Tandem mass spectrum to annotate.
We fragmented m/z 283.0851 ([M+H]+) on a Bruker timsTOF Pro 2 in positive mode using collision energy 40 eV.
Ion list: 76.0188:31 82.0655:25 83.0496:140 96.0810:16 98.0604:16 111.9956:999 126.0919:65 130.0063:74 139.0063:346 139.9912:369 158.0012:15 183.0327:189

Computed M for [M+H]+: 283.0851 - 1.0073 = 282.0778
Elemental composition C13H15ClN2O3 (+2.5 ppm, RDBE 7), picked from 35 formulas within 10 ppm.
The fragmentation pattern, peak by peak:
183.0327 C8H8ClN2O+, loss of C5H8O2
139.9912 C6H3ClNO+, loss of C7H13NO2
139.0063 C6H4ClN2+, loss of C7H12O3
126.0919 C7H12NO+, loss of C6H4ClNO2
111.9956 C5H3ClN+, loss of C8H13NO3
83.0496 C5H7O+, loss of C8H9ClN2O2
76.0188 C5H2N+, loss of C8H14ClNO3
Bond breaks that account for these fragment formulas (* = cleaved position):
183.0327 *CCN(*)C(=O)c1ccc(Cl)cn1
139.9912 *C(=O)c1ccc(Cl)cn1
111.9956 *c1ccc(Cl)cn1
83.0496 *CC1(*)CCOC1
Final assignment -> 6-(5-chloropyridine-2-carbonyl)-2,9-dioxa-6-azaspiro[4.5]decane, C13H15ClN2O3, O=C(c1ccc(Cl)cn1)N1CCOCC12CCOC2
A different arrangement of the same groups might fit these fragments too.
